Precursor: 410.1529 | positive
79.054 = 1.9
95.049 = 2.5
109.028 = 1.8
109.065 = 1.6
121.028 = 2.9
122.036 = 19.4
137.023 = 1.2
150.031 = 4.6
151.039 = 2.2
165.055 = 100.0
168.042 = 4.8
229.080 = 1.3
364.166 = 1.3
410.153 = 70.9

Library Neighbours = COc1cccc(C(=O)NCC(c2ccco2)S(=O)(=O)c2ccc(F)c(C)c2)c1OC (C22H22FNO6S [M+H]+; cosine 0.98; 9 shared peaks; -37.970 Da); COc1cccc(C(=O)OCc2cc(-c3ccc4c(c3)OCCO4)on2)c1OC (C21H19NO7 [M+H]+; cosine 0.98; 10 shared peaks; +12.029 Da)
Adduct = [M+H]+
Formula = C22H23N3O3S
Fragments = 165.055 C9H9O3+; 150.031 C8H6O3+; 122.036 C7H6O2+
Smiles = COc1cccc(C(=O)Nc2c3c(nn2-c2cc(C)cc(C)c2)CSC3)c1OC
Instrument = Orbitrap ID-X
Collision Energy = stepped or merged NCE 20/45/60
